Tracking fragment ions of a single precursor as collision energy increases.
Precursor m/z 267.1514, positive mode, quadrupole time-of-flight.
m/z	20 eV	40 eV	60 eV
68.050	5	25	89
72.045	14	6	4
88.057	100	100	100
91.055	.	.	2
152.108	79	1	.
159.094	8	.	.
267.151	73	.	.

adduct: [M+H]+
fragments: 88.057 C4H7FN+, 72.045 C3H6NO+, 68.050 C4H6N+
formula: C14H19FN2O2
smiles: Cc1ccccc1OCCNC(=O)C1CC(F)CN1
